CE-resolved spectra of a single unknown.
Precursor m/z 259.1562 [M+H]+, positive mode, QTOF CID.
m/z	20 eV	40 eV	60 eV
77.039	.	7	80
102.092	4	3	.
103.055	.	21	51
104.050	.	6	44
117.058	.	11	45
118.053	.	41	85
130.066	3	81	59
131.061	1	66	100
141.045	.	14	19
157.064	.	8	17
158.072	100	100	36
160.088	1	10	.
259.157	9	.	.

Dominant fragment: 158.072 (C9H8N3+) at low energy, 131.061 (C8H7N2+) at high energy.
1. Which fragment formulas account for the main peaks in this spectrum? 158.072 C9H8N3+; 141.045 C9H5N2+; 131.061 C8H7N2+; 118.053 C7H6N2+
2. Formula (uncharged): C14H18N4O
3. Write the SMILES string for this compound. c1cncc(-c2n[nH]cc2CNCC2CCOC2)c1
4. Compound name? [(oxolan-3-yl)methyl]({[3-(pyridin-3-yl)-1H-pyrazol-4-yl]methyl})amine
